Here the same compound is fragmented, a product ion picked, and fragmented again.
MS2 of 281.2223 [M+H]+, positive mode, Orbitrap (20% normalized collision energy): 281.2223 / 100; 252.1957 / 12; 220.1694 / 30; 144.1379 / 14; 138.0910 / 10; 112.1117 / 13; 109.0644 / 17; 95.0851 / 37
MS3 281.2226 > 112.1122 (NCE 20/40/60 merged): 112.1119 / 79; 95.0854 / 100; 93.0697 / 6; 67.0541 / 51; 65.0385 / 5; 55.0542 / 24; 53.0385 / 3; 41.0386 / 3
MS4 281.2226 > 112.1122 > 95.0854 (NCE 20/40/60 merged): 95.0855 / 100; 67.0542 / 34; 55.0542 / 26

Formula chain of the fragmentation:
C16H29N2O2+ -(C9H15NO2)-> C7H14N+ -(H3N)-> C7H11+
{"formula": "C16H28N2O2", "smiles": "C1CCC2(C1)CNC2C(=O)NCC1CCC(OC)CC1"}
